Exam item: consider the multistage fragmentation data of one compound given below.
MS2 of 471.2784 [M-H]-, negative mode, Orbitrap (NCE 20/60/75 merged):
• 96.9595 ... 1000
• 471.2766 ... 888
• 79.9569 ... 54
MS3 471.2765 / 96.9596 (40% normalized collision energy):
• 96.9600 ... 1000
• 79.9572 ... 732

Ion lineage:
C25H43O6S-, minus C25H42O2 gives HO4S-
Formula	C25H44O6S
Smiles	CCC1C(O)C2C3CCC(C(C)CCOS(=O)(=O)O)C3(C)CCC2C2(C)CCC(O)CC12
